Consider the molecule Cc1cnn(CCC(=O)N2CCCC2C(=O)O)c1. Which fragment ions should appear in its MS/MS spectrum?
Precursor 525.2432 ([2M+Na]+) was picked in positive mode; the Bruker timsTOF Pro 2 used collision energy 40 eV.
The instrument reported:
138.0526(4) "C5H9NNaO2+"
177.0665(4) "C9H9N2O2+"
192.0626(15) "C8H11NNaO3+"
274.1161(100) "C12H17N3NaO3+"
